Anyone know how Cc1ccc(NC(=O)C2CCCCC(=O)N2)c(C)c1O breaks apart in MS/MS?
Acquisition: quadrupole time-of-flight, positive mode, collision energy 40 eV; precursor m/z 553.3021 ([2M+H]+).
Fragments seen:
S (30-100%):
112.0762 [C6H10NO+], 138.0917 [C8H12NO+], 277.1551 [C15H21N2O3+]
W (0-5%):
84.0789 [C5H10N+], 95.0493 [C6H7O+]
